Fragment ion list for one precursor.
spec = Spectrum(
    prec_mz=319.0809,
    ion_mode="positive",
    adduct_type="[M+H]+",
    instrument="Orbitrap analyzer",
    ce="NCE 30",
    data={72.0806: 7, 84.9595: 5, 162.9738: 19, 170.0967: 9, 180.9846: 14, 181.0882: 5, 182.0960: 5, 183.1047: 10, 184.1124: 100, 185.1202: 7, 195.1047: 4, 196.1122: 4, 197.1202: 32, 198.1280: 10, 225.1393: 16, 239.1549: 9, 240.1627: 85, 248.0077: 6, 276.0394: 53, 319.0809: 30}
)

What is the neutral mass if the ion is [M+H]+? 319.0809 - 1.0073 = 318.0736 Da.
Elemental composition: C16H19BrN2, +1.5 ppm, RDBE 8.
What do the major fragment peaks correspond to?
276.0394 C14H15BrN+, loss of C2H5N
240.1627 C16H20N2+, loss of a bromine radical (Br)
239.1549 C16H19N2+, loss of hydrogen bromide (BrH)
225.1393 C15H17N2+, loss of CH3Br
198.1280 C14H16N+, loss of C2H4BrN
197.1202 C14H15N+, loss of C2H5BrN
184.1124 C13H14N+, loss of C3H6BrN
183.1047 C13H13N+, loss of C3H7BrN
170.0967 C12H12N+, loss of C4H8BrN
The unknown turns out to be Antidepressant agent 1; its formula is C16H19BrN2 and its SMILES is CCN1CCn2c3c(c4cc(Br)ccc42)CCCC31.
Other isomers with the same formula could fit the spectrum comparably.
